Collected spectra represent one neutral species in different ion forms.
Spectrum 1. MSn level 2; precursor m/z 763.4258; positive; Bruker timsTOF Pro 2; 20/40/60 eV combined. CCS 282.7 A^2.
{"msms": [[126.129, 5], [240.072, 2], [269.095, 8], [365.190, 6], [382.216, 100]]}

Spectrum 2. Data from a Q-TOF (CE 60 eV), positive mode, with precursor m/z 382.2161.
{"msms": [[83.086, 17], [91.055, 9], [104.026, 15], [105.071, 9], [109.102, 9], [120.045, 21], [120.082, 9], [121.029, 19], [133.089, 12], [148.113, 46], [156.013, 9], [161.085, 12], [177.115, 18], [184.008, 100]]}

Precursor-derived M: 381.2093 from 763.4258 as [2M+H]+; 381.2088 from 382.2161 as [M+H]+.
What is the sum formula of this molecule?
C19H31N3O3S
MS2 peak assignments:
from the [2M+H]+ precursor, 382.216 C19H32N3O3S+, 269.095 C12H17N2O3S+, 126.129 C8H16N+
Structural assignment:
CCN(CC)C(=O)c1ccc(S(=O)(=O)NC(CN)C2CCCCC2)cc1
